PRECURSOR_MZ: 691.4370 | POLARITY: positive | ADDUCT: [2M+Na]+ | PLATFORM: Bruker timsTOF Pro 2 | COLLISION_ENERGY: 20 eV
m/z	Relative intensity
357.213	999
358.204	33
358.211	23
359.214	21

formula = C15H26N8O
fragments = 357.213 C15H26N8NaO+
